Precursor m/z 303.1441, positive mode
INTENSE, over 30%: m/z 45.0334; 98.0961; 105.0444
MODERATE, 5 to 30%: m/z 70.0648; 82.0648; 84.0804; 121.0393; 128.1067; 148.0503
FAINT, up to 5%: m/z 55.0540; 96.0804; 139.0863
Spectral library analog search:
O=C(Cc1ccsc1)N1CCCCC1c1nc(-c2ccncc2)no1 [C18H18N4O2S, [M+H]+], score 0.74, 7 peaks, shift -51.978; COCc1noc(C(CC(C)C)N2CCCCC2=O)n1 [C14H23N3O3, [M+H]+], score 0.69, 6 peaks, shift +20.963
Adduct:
[M+H]+
What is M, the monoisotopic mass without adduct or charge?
302.1379
Formula:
C15H18N4O3
State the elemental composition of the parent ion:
C15H19N4O3+
Functional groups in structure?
amide; methoxy; pyridine; piperidine
Please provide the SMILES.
COCC(=O)N1CCCCC1c1nc(-c2cccnc2)no1
What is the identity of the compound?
2-METHOXY-1-{2-[3-(PYRIDIN-3-YL)-1,2,4-OXADIAZOL-5-YL]PIPERIDIN-1-YL}ETHAN-1-ONE
Instrument:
Orbitrap ID-X
Collision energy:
60% (normalized)
